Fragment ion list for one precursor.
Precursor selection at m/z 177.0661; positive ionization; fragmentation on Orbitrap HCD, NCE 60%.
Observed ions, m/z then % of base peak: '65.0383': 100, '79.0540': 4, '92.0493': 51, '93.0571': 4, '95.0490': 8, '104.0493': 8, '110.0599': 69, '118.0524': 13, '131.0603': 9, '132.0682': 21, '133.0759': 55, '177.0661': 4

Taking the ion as [M+H]+, the neutral mass is 177.0661 - 1.0073 = 176.0588 Da.
Just C9H8N2O2 matches inside 5 ppm; mass error +1.4 ppm, RDBE 7.
Key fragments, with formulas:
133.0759 C8H9N2+, loss of carbon dioxide (CO2)
132.0682 C8H8N2+, loss of CHO2
131.0603 C8H7N2+, loss of formic acid (or H2O + CO) (CH2O2)
118.0524 C7H6N2+, loss of C2H3O2
Verdict: Cc1ccc2ncc(C(=O)O)n2c1 (formula C9H8N2O2).
